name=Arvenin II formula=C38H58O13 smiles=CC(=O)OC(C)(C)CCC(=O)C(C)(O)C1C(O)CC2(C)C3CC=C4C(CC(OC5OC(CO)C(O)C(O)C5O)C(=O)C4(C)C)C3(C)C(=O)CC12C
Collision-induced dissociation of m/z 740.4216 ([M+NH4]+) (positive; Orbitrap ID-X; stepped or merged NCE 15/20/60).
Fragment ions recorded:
LARGE [>30%]: 501.321 [C30H45O6+] 483.310 [C30H43O5+] 113.096 [C7H13O+]. MEDIUM [5-30%]: 95.085 [C7H11+] 465.300 [C30H41O4+] 663.374 [C36H55O11+] 145.101 [C11H13+] 69.070 [C5H9+] 147.117 [C11H15+] 107.085 [C8H11+] 159.117 [C12H15+] 441.301 [C28H41O4+] 149.096 [C10H13O+] 105.069 [C8H9+] 171.117 [C13H15+] 119.085 [C9H11+] 167.107 [C10H15O2+] 121.101 [C9H13+] 93.070 [C7H9+] 157.101 [C12H13+].
